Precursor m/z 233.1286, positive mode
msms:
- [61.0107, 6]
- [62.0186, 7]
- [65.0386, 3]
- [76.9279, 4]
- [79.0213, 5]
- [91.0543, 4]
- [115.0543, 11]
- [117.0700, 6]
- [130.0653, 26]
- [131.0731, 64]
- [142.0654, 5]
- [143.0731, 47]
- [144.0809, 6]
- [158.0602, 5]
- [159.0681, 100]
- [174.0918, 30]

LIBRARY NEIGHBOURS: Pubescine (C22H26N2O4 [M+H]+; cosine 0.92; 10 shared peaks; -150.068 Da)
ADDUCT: [M+H]+
FORMULA: C13H16N2O2
FRAGMENTS: 159.0681 C10H9NO+, 143.0731 C10H9N+, 131.0731 C9H9N+
DIAGNOSTIC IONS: 130.0653 = indolylmethyl (quinolinium)
RDBE: 7
CLASS: Organoheterocyclic compounds > Indoles and derivatives > Indoles
NP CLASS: Alkaloids > Tryptophan alkaloids > Simple indole alkaloids
GROUPS: amide, methoxy, benzene ring, indole
SMILES: COc1ccc2[nH]cc(CCNC(C)=O)c2c1
NAME: Melatonin
REPORTED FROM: Homo sapiens, Trigonella foenum-graecum, Solanum lycopersicum, Piper nigrum and others
INSTRUMENT: Orbitrap ID-X
COLLISION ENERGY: NCE 60%
